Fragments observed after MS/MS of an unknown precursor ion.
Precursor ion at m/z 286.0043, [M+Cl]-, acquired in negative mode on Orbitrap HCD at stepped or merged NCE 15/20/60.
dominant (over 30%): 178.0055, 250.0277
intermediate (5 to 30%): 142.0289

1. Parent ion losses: ClH (hydrogen chloride) to 250.0277
2. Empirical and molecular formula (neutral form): C12H10ClNO3
3. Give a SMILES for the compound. CCOC(=O)c1[nH]c2ccc(Cl)cc2c1C=O
